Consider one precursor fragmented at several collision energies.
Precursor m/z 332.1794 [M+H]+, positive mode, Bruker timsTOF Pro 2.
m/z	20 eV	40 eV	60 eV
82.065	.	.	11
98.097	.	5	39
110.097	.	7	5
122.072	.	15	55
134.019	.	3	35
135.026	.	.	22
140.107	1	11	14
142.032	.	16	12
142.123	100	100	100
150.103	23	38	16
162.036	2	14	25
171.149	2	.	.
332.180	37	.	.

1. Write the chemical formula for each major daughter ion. 162.036 C9H8NS+, 142.123 C8H16NO+, 140.107 C8H14NO+, 98.097 C6H12N+, 82.065 C5H8N+
2. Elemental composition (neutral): C18H25N3OS
3. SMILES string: OCCN1CCC(CNCc2nc(-c3ccccc3)cs2)CC1
4. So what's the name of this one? 2-[4-({[(4-phenyl-1,3-thiazol-2-yl)methyl]amino}methyl)piperidin-1-yl]ethan-1-ol
